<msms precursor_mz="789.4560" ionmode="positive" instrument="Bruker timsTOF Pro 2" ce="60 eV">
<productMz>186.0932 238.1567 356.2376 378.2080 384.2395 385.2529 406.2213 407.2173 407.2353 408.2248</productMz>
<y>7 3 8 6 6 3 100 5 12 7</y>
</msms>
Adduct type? [2M+Na]+
Monoisotopic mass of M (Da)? 383.2321
Elemental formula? C21H29N5O2
Annotated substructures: amide, lactam, benzene ring
Please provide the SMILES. CCCc1c(C(=O)NC2CCN(C)C2=O)nnn1-c1ccc(C(C)(C)C)cc1
